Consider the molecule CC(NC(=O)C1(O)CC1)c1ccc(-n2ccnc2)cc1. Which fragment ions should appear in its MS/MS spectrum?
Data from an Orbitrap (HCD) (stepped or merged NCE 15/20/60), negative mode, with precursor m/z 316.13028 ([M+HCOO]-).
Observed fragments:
- LARGE (30-100%): 270.12447 [C15H16N3O2-]
- MEDIUM (5-30%): 44.99771	143.06082 [C9H7N2-]	242.12937 [C14H16N3O-]
- SMALL (0-5%): 212.08237 [C12H10N3O-]	41.99806 [CNO-]	67.02960 [C3H3N2-]
